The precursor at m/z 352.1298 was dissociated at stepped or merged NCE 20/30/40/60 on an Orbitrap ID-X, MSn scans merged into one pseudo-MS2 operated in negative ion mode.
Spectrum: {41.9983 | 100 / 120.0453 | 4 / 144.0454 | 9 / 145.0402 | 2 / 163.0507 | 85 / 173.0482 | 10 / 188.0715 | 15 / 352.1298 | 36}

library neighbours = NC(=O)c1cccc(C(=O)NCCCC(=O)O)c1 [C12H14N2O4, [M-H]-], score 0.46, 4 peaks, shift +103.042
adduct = [M-H]-
neutral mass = 353.1376
formula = C19H19N3O4
fragments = 188.0715 C11H10NO2-; 163.0507 C8H7N2O2-; 41.9983 CNO-
groups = amide; lactam; methoxy; benzene ring
smiles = COc1cccc(N2CC(NC(=O)c3cccc(C(N)=O)c3)CC2=O)c1
